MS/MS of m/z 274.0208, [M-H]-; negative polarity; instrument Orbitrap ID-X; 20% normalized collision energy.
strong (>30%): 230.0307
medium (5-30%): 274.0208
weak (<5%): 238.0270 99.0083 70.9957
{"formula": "C10H13NO4S2", "fragments": "230.0307 C9H12NO2S2-", "neutral_losses": "CO2 (carbon dioxide) to 230.0307", "smiles": "Cc1cc(S(=O)(=O)N2CCCC2)sc1C(=O)O"}
